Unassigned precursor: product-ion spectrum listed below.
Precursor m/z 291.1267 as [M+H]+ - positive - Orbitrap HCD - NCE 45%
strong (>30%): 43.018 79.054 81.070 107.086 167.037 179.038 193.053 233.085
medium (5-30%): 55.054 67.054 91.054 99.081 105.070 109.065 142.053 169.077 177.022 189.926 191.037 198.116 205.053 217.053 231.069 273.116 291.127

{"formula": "C16H19ClN2O", "groups": "alcohol; aniline nitrogen; nitrile; benzene ring; piperidine; pyrrolidine; aryl chloride", "smiles": "c1(Cl)c(C#N)ccc(N2C3CCC2CC(C)(O)C3)c1C"}
